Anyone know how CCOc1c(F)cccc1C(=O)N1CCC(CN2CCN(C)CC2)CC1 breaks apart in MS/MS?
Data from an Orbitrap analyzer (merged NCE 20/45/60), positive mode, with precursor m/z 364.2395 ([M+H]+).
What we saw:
91.054 12
139.019 100
139.055 90
149.040 11
161.082 10
167.050 64
203.093 10
364.239 55
